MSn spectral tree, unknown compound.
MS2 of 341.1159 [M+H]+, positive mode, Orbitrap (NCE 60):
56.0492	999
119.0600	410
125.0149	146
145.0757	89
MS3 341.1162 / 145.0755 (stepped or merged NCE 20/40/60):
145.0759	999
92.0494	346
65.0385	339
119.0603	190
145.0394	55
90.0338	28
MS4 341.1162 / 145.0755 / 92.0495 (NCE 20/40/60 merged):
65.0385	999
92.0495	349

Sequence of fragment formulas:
C18H18ClN4O+, minus C9H9ClN2O gives C9H9N2+, minus C3H3N gives C6H6N+
Composition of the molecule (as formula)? C18H17ClN4O. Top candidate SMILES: O=C(NCc1ccc(Cl)cc1)N1CC(n2cnc3ccccc32)C1.
